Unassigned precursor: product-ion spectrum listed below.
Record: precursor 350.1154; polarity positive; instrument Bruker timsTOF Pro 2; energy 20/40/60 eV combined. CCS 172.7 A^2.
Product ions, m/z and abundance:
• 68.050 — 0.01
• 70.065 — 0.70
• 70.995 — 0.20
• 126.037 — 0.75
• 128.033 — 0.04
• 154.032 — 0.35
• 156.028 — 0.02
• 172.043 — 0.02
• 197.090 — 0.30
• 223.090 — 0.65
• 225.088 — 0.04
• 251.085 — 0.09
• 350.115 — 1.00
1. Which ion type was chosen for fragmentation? [M+H]+
2. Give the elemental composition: C14H18F3N3O2S
3. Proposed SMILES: CCc1nc(CC(=O)N2CCCC2C(=O)NCC(F)(F)F)cs1
4. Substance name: 1-[2-(2-ethyl-1,3-thiazol-4-yl)acetyl]-N-(2,2,2-trifluoroethyl)pyrrolidine-2-carboxamide
